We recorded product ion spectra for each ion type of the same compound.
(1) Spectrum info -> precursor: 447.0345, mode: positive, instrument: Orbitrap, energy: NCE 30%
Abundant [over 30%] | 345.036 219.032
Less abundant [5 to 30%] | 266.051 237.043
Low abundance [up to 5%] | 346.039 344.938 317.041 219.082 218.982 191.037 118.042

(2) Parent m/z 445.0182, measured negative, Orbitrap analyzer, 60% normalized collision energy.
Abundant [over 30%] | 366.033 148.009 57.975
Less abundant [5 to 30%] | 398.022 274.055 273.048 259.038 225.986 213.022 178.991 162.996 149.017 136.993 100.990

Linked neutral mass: 446.0272 from 447.0345 as [M+H]+; 446.0255 from 445.0182 as [M-H]-
Q: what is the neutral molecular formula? C19H15ClN4O3S2. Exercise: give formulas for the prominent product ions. from the [M-H]- precursor, 366.033 C18H11ClN4OS-; 100.990 C3H2ClN2-. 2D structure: CS(=O)(=O)c1ccc2nc(NC(=O)c3cccc(Cn4cc(Cl)cn4)c3)sc2c1.
